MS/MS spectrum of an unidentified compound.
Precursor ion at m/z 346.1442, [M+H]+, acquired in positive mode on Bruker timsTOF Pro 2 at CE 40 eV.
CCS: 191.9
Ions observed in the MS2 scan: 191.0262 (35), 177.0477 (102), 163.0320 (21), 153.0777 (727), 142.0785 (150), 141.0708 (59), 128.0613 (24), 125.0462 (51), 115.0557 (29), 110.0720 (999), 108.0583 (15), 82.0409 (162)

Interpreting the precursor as [M+H]+ gives M = 346.1442 - 1.0073, i.e. 345.1369 Da.
Elemental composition C17H20ClN5O (+3.7 ppm, RDBE 10), picked from 62 formulas within 10 ppm.
The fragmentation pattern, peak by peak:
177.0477 C11H10Cl+, loss of C6H11N5O
153.0777 C6H9N4O+, loss of C11H12ClN
142.0785 C11H10+, loss of C6H11ClN5O
141.0708 C11H9+, loss of C6H12ClN5O
125.0462 C4H5N4O+, loss of C13H16ClN
110.0720 C5H8N3+, loss of C12H13ClN2O
82.0409 C3H4N3+, loss of C14H17ClN2O
Which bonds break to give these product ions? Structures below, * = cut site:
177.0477 *CC=C(CC*)c1cccc(Cl)c1
153.0777 *C(=O)NCc1ncnn1CC
125.0462 *C(=O)NCc1ncnn1*
110.0720 *Cc1ncnn1CC
Final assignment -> 4-(3-chlorophenyl)-N-[(1-ethyl-1H-1,2,4-triazol-5-yl)methyl]-1,2,3,6-tetrahydropyridine-1-carboxamide, C17H20ClN5O, CCn1ncnc1CNC(=O)N1CC=C(c2cccc(Cl)c2)CC1
